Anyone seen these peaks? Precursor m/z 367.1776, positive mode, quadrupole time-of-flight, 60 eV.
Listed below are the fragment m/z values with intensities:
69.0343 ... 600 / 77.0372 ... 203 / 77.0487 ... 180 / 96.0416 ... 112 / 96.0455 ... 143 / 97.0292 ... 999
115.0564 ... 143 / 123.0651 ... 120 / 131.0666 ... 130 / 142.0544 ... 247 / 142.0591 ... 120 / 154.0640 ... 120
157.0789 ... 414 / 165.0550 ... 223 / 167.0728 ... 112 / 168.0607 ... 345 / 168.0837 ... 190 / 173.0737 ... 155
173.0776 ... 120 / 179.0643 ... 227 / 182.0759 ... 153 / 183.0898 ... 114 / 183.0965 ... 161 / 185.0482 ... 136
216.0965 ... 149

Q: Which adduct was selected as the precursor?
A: [M+H]+
Q: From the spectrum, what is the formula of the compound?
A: C20H22N4O3
Q: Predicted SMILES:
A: O1CCC(C(=O)N(C)Cc2cc(C)on2)C1c1cnn(-c2ccccc2)c1
